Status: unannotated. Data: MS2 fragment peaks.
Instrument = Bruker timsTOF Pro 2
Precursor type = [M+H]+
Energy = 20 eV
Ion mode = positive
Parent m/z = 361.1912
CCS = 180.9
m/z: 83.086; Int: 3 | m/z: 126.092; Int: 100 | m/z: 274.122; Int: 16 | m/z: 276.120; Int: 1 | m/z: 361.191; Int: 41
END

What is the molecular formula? C15H28N4O4S. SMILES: CC1CCN(C(=O)N2CCN(S(=O)(=O)N3CCOCC3)CC2)CC1.
